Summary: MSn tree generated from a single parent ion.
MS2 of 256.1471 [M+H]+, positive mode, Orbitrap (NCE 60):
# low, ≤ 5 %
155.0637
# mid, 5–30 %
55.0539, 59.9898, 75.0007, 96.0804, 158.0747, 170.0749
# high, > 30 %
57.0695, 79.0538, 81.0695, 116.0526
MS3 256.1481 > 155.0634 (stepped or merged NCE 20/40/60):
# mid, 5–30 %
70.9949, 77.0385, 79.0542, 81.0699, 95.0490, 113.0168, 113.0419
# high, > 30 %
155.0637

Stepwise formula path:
C12H22N3OS+ -(C5H11NO)-> C7H11N2S+
Top-ranked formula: C12H21N3OS. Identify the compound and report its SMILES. CC(C)(C)c1nsc(NCC2(O)CCCC2)n1.
